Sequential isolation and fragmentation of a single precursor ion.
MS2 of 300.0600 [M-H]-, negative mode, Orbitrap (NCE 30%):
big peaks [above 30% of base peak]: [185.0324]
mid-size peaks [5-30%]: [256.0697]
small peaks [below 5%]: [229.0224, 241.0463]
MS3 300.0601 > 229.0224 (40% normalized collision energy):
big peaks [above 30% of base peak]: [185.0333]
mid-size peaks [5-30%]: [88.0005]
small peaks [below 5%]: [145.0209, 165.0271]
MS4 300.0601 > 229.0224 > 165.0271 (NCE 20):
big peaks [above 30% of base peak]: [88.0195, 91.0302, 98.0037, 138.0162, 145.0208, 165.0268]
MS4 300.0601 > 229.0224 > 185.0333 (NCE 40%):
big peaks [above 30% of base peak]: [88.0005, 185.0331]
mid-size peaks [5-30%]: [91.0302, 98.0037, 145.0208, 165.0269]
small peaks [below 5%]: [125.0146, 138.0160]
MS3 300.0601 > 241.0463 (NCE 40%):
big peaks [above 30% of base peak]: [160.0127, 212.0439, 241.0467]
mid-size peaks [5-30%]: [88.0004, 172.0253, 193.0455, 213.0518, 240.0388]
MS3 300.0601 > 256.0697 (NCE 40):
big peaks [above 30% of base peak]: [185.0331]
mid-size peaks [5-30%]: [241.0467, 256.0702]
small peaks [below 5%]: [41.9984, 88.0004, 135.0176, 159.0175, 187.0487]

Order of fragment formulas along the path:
C12H9F3N3O3- -(C2H3O2)-> C10H6F3N3O-
C12H9F3N3O3- -(CO2)-> C11H9F3N3O-
MolecularFormula: C12H10F3N3O3
In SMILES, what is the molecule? CC(NC(=O)c1ccn2cc(C(F)(F)F)nc2c1)C(=O)O
